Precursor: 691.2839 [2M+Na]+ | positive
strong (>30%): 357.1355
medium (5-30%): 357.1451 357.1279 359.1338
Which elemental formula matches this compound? C16H22N4O2S. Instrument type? Bruker timsTOF Pro 2. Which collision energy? 20 eV.
